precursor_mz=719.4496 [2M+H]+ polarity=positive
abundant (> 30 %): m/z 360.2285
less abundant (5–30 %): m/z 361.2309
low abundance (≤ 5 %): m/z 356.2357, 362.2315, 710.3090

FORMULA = C20H29N3O3
INSTRUMENT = Bruker timsTOF Pro 2
COLLISION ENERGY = 20 eV
CCS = 257.6
